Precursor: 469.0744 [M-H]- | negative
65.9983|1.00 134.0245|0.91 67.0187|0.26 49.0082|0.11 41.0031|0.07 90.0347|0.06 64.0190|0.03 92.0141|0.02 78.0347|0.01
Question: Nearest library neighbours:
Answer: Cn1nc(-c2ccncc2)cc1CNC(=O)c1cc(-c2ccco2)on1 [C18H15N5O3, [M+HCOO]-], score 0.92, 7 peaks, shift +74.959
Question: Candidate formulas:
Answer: C20H12F6N4O3 (+0.7 ppm), C15H19FN2O14 (-0.8 ppm), C13H18ClF6N6O2P (-1.0 ppm), C16H20ClN8O3PS (+2.5 ppm); 223 CHNOPSFCl formulas within 5 ppm
Question: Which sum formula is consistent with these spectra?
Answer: C20H12F6N4O3
Question: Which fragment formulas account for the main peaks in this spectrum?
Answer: 134.0245 C7H4NO2-; 90.0347 C6H4N-; 67.0187 C4H3O-; 65.9983 C3NO-; 49.0082 C4H-
Question: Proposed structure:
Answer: O=C(Nc1cnn(Cc2ccc(C(F)(F)F)cc2C(F)(F)F)c1)c1cc(-c2ccco2)on1
Question: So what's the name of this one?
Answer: Ceapin-A7
Question: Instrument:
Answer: Orbitrap ID-X, MSn scans merged into one pseudo-MS2
Question: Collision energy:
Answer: merged NCE 15/20/40/60
